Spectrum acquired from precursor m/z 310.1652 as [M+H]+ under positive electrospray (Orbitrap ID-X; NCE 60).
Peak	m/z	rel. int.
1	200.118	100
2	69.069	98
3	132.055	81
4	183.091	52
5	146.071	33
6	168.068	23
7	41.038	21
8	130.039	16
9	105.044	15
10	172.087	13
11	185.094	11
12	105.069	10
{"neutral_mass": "309.1590", "precursor_ion": "C17H20N5O+", "fragments": "200.118 C12H14N3+; 183.091 C12H11N2+; 146.071 C8H8N3+; 132.055 C7H6N3+; 69.069 C5H9+", "formula": "C17H19N5O", "rdbe": "11", "groups": "aniline nitrogen, nitrile, pyridine, piperidine", "smiles": "Cc1ccc(OCC2CCN(c3ncccc3C#N)CC2)nn1"}
